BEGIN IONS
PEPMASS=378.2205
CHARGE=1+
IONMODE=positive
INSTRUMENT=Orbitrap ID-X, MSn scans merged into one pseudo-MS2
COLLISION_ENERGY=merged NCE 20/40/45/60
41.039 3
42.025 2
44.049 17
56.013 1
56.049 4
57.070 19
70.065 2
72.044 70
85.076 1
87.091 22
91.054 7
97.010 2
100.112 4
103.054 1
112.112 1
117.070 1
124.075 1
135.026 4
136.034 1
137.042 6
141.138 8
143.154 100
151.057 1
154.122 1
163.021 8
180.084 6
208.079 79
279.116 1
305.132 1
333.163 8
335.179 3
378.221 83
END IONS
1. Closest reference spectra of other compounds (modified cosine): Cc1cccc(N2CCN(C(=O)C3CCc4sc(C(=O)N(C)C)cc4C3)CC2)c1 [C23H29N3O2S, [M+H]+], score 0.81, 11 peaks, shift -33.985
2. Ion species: [M+H]+
3. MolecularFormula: C20H31N3O2S
4. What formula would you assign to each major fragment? 208.079 C11H14NOS+, 143.154 C8H19N2+, 87.091 C4H11N2+, 72.044 C3H6NO+, 57.070 C4H9+
5. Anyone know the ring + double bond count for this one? 7
6. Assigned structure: CC(C)CN1CCN(C(=O)C2CCc3sc(C(=O)N(C)C)cc3C2)CC1
7. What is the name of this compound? N,N-DIMETHYL-5-[4-(2-METHYLPROPYL)PIPERAZINE-1-CARBONYL]-4,5,6,7-TETRAHYDRO-1-BENZOTHIOPHENE-2-CARBOXAMIDE
